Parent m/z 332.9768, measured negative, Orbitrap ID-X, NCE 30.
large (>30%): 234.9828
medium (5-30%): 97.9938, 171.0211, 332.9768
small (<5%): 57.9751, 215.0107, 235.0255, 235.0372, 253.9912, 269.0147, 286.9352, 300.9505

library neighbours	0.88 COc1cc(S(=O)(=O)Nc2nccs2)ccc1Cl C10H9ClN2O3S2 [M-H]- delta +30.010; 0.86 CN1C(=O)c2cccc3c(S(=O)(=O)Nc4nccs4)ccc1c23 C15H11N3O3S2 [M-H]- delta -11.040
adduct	[M-H]-
neutral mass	333.9849
candidate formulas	C14H8Cl2N4S (-1.8 ppm), C13H12Cl2O4S (+2.2 ppm), C11H11ClN2O4S2 (-2.4 ppm), C19H7ClO2S (-4.3 ppm), C9H10ClF3N2O2S2 (+4.9 ppm); 55 CHNOPSFCl formulas within 5 ppm
formula	C11H11ClN2O4S2
fragments	300.9505 C10H6ClN2O3S2-; 171.0211 C8H8ClO2-; 97.9938 C3H2N2S-
rdbe	7
smiles	COc1cc(S(=O)(=O)Nc2nccs2)c(OC)cc1Cl
